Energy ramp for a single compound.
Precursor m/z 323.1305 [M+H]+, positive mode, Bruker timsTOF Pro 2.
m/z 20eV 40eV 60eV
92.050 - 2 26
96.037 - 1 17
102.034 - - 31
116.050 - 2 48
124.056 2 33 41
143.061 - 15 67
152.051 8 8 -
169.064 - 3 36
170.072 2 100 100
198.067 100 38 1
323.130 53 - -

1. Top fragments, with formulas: 198.067 C11H8N3O+; 124.056 C7H7FN+; 116.050 C8H6N+; 102.034 C7H4N+; 96.037 C6H5F+; 92.050 C6H6N+
2. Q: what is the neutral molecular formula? C18H15FN4O
3. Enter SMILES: Fc1ccc(N(C)C(=O)c2cccc(Nc3cnccn3)c2)cc1
